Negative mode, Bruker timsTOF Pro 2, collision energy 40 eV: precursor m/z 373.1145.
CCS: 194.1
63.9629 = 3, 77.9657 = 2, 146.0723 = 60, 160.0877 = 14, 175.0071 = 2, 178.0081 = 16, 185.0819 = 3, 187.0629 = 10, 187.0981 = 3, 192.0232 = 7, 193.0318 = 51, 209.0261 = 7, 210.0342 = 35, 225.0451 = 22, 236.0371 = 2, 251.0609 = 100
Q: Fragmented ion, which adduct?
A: [M-H]-
Q: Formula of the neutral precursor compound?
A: C18H19FN4O2S
Q: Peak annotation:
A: 251.0609 C10H11N4O2S-, 225.0451 C8H9N4O2S-, 210.0342 C8H8N3O2S-, 193.0318 C10H9O2S-, 192.0232 C8H6N3OS-, 178.0081 C7H4N3OS-, 146.0723 C8H8N3-
Q: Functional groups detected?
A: sulfonamide, benzene ring, pyridine, pyrazole, aryl fluoride
Q: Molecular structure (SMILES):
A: S(=O)(=O)(NC1CC(c2cccc(F)c2)C1)c1cnc2c(c1)c(C)nn2C
